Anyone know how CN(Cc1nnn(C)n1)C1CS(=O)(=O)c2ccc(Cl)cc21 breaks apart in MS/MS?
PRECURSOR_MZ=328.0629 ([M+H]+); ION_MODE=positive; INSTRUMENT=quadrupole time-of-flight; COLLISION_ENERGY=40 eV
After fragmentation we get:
85.051 / 100
137.016 / 77
200.978 / 61
109.011 / 23
102.046 / 22
101.039 / 19
144.987 / 17
128.093 / 16
Collision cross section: 169.4
